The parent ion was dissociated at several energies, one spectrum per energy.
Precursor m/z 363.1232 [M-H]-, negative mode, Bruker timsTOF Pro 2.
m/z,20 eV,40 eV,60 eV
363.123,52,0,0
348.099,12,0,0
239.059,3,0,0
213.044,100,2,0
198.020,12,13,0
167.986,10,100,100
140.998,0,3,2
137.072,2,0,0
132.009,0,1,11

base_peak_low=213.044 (C9H10ClN2O2-); base_peak_high=167.986 (C7H3ClNO2-)
Label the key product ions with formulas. 348.099 C16H17ClN4O3-; 213.044 C9H10ClN2O2-; 167.986 C7H3ClNO2-; 132.009 C7H2NO2-
Determine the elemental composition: C17H21ClN4O3
Structure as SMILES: COc1ccc(NC(=O)CN2CCCC(c3nc(C)no3)C2)cc1Cl
